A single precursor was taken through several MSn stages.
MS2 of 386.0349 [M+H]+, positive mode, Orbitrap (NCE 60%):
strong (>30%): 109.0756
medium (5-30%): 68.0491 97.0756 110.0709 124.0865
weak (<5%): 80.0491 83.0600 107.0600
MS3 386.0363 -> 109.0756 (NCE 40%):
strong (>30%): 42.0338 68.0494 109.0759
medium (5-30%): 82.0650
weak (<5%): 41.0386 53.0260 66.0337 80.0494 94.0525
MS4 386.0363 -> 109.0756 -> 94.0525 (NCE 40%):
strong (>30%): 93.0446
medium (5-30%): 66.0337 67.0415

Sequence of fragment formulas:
C14H17IN3O2+ -(C8H8INO2)-> C6H9N2+ -(CH3)-> C5H6N2+
FORMULA: C14H16IN3O2
SMILES: C(Oc1ccc(I)cc1)C(=O)NCc1cn(C)nc1C
